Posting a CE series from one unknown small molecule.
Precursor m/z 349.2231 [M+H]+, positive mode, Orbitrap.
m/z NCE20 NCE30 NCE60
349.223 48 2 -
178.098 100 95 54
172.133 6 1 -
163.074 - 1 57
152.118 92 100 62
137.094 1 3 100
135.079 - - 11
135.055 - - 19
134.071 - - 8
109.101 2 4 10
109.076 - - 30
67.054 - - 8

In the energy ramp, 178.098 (C9H12N3O+) starts as the base peak and 137.094 (C7H11N3+) ends as it.
{"fragments": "178.098 C9H12N3O+; 163.074 C8H9N3O+; 152.118 C8H14N3+; 137.094 C7H11N3+; 135.079 C7H9N3+; 135.055 C7H7N2O+; 109.076 C6H9N2+", "formula": "C18H28N4O3", "smiles": "Cc1ccc(NC(=O)NC(C)C2CC(C(=O)O)C2(C)C)c(N(C)C)n1"}
